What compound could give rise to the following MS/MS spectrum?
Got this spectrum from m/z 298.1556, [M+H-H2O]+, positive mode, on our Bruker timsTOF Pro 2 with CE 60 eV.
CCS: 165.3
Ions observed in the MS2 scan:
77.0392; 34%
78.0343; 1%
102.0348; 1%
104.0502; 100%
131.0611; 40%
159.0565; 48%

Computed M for [M+H-H2O]+: 298.1556 + 17.0033 = 315.1589
A 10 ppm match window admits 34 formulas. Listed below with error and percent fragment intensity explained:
C10H21N9OS -0.3 ppm, 100%
C17H21N3O3 +1.9 ppm, 100%
C15H26NO4P -3.4 ppm, 100%
Fragment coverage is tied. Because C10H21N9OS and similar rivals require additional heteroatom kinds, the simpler C17H21N3O3 is chosen (+1.9 ppm; RDBE 9).
Annotated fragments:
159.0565 C9H7N2O+, loss of C8H13NO
131.0611 C8H7N2+, loss of C9H13NO2
104.0502 C7H6N+, loss of C10H14N2O2
77.0392 C6H5+, loss of C11H15N3O2; phenyl
Putative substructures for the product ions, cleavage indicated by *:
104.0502 *NCc1cccc(*)c1
77.0392 *c1cccc(*)c1
The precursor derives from N-[(3-hydroxyphenyl)methyl]-5-methyl-1-(oxan-4-yl)-1H-pyrazole-4-carboxamide (C17H21N3O3), SMILES Cc1c(C(=O)NCc2cccc(O)c2)cnn1C1CCOCC1.
